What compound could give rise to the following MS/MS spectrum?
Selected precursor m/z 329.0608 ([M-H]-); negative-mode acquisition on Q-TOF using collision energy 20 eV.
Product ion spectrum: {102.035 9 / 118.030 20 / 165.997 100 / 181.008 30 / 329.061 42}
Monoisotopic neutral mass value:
330.0674
Annotated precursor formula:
C16H13N2O4S-
Major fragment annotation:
181.008 C7H5N2O2S-, 165.997 C7H4NO2S-, 102.035 C7H4N-
What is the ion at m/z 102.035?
C7H4N-
Product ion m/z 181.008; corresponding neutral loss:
C9H8O2
Empirical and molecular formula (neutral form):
C16H14N2O4S
What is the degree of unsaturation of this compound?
11
Which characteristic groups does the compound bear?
carboxylic acid; nitrile; sulfonamide; benzene ring
Q: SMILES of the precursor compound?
N#Cc1ccc(S(=O)(=O)NC(Cc2ccccc2)C(=O)O)cc1
